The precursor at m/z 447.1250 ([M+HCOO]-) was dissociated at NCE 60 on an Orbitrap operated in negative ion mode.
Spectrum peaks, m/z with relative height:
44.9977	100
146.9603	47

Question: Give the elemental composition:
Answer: C21H18N6OS
Question: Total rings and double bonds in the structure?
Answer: 16
Question: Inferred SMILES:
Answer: O=C(CSc1nnc2ccc(-c3cccnc3)nn12)N1CCCc2ccccc21
